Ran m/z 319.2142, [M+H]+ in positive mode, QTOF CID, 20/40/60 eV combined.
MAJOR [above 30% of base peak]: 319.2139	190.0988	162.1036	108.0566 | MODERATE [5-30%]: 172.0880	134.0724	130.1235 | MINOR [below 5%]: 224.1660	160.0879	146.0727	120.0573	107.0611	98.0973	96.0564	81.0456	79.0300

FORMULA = C17H26N4O2
PRECURSOR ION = C17H27N4O2+
FRAGMENTS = 190.0988 C10H12N3O+; 162.1036 C9H12N3+; 108.0566 C5H6N3+
SMILES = COCC1CCCN(C(=O)C2CCN(c3cnccn3)CC2)C1
